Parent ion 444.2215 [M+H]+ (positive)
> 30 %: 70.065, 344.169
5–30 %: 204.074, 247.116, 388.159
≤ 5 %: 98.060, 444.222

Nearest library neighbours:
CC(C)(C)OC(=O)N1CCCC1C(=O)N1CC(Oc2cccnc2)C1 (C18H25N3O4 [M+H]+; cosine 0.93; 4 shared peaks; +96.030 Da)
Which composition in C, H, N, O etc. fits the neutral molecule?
C20H28F3N5O3
Peak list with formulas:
388.159 C16H21F3N5O3+; 344.169 C15H21F3N5O+; 247.116 C10H14F3N4+; 204.074 C8H9F3N3+; 70.065 C4H8N+
Which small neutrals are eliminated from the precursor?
C4H8 (butene) to 388.159, C5H8O2 (a Boc group, as isobutene + CO2) to 344.169
Which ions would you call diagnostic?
70.065 = pyrrolinium (proline/pyrrolidine immonium)
Connectivity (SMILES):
Cc1nc(N2CCN(C(=O)C3CCCN3C(=O)OC(C)(C)C)CC2)cc(C(F)(F)F)n1
Which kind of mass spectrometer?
Orbitrap ID-X
Energy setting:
merged NCE 15/20/60
